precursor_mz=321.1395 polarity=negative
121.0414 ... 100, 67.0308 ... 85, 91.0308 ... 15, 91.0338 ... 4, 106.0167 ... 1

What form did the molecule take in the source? [M-H]-. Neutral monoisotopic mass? 322.1463. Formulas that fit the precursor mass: C13H16F2N8 (+0.6 ppm), C15H22N4O2S (+1.3 ppm), C12H23FN4O3S (-2.2 ppm), C10H17F3N8O (-3.0 ppm), C17H23ClN2O2 (+6.1 ppm); 39 CHNOPSFCl formulas within 10 ppm. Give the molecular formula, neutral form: C15H22N4O2S. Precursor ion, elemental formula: C15H21N4O2S-. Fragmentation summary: 91.0308 C5H3N2-; 67.0308 C3H3N2-. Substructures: sulfone, pyridine, pyrazole. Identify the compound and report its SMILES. c1cnn(CCCNc2ccc(S(=O)(=O)C(C)(C)C)nc2)c1. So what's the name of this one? 6-(2-methylpropane-2-sulfonyl)-N-[3-(1H-pyrazol-1-yl)propyl]pyridin-3-amine. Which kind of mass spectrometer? Bruker timsTOF Pro 2. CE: 60 eV. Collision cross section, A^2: 180.8.
